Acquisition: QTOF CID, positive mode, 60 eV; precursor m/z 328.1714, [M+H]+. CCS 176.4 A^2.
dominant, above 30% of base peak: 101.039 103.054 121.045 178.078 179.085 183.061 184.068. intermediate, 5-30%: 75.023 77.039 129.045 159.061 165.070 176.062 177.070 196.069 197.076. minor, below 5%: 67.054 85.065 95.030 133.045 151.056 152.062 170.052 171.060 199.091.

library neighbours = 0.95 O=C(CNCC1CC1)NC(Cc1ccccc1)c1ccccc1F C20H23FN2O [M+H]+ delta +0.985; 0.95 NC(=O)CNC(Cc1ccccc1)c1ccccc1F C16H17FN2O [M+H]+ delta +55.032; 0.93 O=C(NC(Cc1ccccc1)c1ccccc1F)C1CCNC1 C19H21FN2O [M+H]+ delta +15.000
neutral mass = 327.1635
formula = C20H22FNO2
precursor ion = C20H23FNO2+
fragments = 178.078 C11H11FO+; 103.054 C8H7+; 101.039 C8H5+
diagnostic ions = 77.039 = phenyl
smiles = O=C(NC(Cc1ccc(F)cc1)c1ccccc1)C1CCOCC1
